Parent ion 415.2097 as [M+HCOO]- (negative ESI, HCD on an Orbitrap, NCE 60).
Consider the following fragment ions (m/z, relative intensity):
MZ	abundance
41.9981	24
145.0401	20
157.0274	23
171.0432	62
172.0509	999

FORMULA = C19H26N6O2
SMILES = CCN1CCN(C2CCN(C(=O)Nc3ccc(C)c4cn[nH]c34)CC2)C1=O
